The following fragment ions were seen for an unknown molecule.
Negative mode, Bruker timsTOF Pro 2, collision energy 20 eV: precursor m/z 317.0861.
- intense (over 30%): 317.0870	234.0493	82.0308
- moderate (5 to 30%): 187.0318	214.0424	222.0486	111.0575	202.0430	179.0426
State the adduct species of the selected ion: [M-H]-
Write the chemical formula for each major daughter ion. 234.0493 C11H6F2N3O-; 214.0424 C11H5FN3O-; 187.0318 C10H4FN2O-
m/z 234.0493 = C11H6F2N3O-
If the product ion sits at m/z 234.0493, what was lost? C4H5NO
MolecularFormula: C15H12F2N4O2
Which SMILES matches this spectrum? Cc1cc(CNC(=O)c2c[nH]nc2-c2c(F)cccc2F)no1
What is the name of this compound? 3-(2,6-difluorophenyl)-N-[(5-methyl-1,2-oxazol-3-yl)methyl]-1H-pyrazole-4-carboxamide
